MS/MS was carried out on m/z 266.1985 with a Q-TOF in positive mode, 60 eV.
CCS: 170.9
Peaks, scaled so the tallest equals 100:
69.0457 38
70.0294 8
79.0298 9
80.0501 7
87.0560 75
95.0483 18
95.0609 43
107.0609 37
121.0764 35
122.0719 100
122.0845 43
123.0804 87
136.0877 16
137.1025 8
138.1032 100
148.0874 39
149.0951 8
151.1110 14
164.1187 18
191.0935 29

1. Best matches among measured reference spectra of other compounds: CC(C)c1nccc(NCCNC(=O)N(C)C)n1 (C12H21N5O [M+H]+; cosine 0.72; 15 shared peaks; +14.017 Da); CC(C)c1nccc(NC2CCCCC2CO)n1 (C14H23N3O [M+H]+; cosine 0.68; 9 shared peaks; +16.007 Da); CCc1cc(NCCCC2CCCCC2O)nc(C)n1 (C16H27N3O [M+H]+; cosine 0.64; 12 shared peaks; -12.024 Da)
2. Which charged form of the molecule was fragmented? [M+H]+
3. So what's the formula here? C13H23N5O
4. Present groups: urea; pyrimidine
5. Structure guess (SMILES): N(C(=O)NCCNc1ccnc(C(C)C)n1)C(C)C
6. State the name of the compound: 3-(propan-2-yl)-1-(2-{[2-(propan-2-yl)pyrimidin-4-yl]amino}ethyl)urea
